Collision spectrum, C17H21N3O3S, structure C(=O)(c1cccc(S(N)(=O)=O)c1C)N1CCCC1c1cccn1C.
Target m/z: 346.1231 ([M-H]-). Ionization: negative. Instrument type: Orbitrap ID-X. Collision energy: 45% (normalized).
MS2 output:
41.9980 9 CNO-
61.9700 14 NOS-
63.9619 6 O2S-
77.9650 13 NO2S-
78.9728 23 HNO2S-
79.9806 100 H2NO2S-
106.0657 43 C7H8N-
148.0762 18 C9H10NO-
169.0198 8 C7H7NO2S-
170.0276 13 C7H8NO2S-
173.0714 8
175.0872 18 C10H11N2O-
254.1298 14
283.1452 6
330.0916 5 C16H16N3O3S-
346.1233 80 C17H20N3O3S-
